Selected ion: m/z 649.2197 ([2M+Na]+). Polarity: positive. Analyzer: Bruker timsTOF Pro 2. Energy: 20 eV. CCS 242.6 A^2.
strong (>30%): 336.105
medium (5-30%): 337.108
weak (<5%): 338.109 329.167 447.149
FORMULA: C15H20FNO3S
